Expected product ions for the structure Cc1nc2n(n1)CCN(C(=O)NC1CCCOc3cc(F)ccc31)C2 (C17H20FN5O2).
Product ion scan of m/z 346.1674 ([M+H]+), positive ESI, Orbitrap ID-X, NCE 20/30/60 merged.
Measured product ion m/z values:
+++ [30-100%]: 109.0445 [C7H6F+],165.0710 [C10H10FO+]. ++ [5-30%]: 125.0394 [C7H6FO+],137.0759 [C9H10F+],182.1037 [C7H12N5O+],346.1671 [C17H21FN5O2+]. + [0-5%]: 117.0696 [C9H9+],150.0473.
